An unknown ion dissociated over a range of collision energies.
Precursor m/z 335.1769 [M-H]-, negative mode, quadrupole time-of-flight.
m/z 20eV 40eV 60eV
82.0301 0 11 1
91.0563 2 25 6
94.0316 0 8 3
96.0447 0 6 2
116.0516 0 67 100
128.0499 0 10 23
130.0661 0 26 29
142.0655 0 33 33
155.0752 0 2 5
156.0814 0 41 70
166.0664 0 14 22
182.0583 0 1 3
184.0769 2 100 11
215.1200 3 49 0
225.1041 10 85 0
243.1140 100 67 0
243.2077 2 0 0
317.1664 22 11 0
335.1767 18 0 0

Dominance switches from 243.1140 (C14H15N2O2-) to 116.0516 (C8H6N-) across the collision energy range.
Fragments: 317.1664 C21H21N2O-, 243.1140 C14H15N2O2-, 225.1041 C14H13N2O-, 215.1200 C13H15N2O-, 184.0769 C12H10NO-, 166.0664 C12H8N-, 156.0814 C11H10N-, 142.0655 C10H8N-
Formula: C21H24N2O2
Name: N-(2-hydroxy-3-phenylpropyl)-4-(1H-indol-3-yl)butanamide
Smiles: O=C(CCCc1c[nH]c2ccccc12)NCC(O)Cc1ccccc1
